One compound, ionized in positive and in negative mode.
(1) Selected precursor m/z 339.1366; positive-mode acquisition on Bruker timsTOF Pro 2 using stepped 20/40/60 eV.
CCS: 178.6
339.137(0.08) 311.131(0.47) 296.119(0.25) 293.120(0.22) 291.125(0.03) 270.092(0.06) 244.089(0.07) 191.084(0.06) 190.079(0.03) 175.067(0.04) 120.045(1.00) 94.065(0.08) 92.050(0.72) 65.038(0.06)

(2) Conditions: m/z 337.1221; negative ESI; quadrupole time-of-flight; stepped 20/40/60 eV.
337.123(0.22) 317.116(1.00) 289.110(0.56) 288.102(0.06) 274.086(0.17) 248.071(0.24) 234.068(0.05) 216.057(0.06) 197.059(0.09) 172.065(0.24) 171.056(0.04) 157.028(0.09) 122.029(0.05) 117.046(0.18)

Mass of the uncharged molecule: 338.1293 from 339.1366 as [M+H]+; 338.1294 from 337.1221 as [M-H]-.
Best-fit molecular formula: C17H15FN6O. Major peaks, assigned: from the [M-H]- precursor, 317.116 C17H13N6O-; 117.046 C7H5N2-. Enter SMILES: Cc1ccc(C(=O)Nc2cc(-n3nnnc3C3CC3)ccc2F)cn1.
